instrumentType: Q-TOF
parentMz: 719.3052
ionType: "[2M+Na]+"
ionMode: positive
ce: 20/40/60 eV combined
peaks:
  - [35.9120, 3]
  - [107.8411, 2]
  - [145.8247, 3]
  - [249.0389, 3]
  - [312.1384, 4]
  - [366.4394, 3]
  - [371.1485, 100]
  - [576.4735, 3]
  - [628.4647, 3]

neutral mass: 348.1586
formula: C20H20N4O2
fragments: 371.1485 C20H20N4NaO2+
smiles: O=C(NC1CCN(C(=O)c2ccccc2)CC1)c1cc2cccn2cn1
